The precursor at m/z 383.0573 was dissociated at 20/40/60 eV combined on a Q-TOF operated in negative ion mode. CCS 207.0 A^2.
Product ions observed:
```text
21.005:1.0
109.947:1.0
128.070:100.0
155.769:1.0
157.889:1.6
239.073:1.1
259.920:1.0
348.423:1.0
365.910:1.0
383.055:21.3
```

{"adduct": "[M-H]-", "formula": "C17H18Cl2N2O4", "precursor_ion": "C17H17Cl2N2O4-", "fragments": "128.070 C6H10NO2-", "groups": "carboxylic acid; amide; lactam; benzene ring; piperidine; aryl chloride", "smiles": "O=C(O)C1CCN(C(=O)C2CCN(c3cc(Cl)ccc3Cl)C2=O)CC1"}
